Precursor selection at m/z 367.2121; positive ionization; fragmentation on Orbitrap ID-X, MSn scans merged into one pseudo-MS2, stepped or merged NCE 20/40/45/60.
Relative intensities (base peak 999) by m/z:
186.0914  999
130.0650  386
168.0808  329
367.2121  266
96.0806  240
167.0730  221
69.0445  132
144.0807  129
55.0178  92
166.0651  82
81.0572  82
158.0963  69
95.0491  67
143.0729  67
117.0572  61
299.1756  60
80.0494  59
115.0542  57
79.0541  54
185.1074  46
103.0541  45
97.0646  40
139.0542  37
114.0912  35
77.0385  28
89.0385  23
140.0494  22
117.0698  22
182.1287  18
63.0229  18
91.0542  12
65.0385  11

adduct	[M+H]+
formula	C21H26N4O2
fragments	186.0914 C12H12NO+, 168.0808 C12H10N+, 167.0730 C12H9N+, 144.0807 C10H10N+, 130.0650 C9H8N+, 96.0806 C6H10N+, 69.0445 C3H5N2+, 55.0178 C3H3O+
smiles	O=C(CCCc1c[nH]c2ccccc12)NC1CC(Cn2ccnc2)CC1O
